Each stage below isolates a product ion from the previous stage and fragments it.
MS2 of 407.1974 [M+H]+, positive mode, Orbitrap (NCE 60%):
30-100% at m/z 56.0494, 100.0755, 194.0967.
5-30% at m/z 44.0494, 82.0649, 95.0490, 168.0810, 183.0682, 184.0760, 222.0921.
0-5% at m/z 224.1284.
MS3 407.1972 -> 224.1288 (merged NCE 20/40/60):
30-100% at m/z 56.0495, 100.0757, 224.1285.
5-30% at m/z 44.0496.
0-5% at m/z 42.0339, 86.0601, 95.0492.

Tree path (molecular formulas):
C24H27N2O4+ -(C12H9NO)-> C12H18NO3+
1. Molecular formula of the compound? C24H26N2O4
2. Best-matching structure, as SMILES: COc1ccccc1OCCNCC(O)COc1cccc2[nH]c3ccccc3c12
3. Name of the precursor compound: carvedilol
